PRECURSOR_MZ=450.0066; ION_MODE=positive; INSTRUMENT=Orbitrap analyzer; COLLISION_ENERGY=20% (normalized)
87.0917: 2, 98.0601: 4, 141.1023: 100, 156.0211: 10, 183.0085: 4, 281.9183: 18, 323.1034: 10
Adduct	[M+H]+
Formula	C15H17ClIN3O3
Fragments	323.1034 C15H18ClN3O3+, 281.9183 C7H6ClINO+, 156.0211 C7H7ClNO+, 141.1023 C7H13N2O+, 98.0601 C5H8NO+
Smiles	C=CC(=O)N1CCN(C(=O)CNc2cc(I)c(Cl)cc2O)CC1
Name	K-Ras(G12C) inhibitor 12
